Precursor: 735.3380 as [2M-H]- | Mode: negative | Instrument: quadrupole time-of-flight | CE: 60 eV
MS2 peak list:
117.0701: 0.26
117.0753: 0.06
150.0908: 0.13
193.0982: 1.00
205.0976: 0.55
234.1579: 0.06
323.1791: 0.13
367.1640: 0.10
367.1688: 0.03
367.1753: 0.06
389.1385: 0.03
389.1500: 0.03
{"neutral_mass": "368.1736", "formula": "C21H24N2O4", "fragments": "205.0976 C11H13N2O2-, 193.0982 C10H13N2O2-, 117.0701 C9H9-", "smiles": "CC(C)Cc1cc(C(=O)N2CC(C(=O)O)C(c3ccccc3)C2)cc(O)n1"}
